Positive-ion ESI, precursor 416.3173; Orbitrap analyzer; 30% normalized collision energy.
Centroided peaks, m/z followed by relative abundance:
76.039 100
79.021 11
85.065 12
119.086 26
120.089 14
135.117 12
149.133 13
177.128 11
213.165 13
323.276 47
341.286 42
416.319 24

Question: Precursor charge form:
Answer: [M+H-H2O]+
Question: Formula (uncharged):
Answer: C26H43NO4
Question: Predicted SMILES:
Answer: CC(CCC(=O)NCC(=O)O)C1CCC2C3CCC4CC(O)CCC4(C)C3CCC12C
Question: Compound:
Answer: Glycolithocholic acid
